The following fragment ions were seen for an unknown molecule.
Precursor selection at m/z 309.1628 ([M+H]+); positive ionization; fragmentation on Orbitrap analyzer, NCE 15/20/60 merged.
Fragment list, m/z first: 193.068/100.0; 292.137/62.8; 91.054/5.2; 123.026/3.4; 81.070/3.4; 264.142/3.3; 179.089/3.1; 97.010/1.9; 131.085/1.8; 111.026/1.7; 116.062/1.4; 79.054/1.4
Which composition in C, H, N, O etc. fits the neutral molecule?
C16H24N2O2S
Resolved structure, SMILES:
CC(C)N(CC(N)=O)C(=O)c1csc(C2CCCCC2)c1
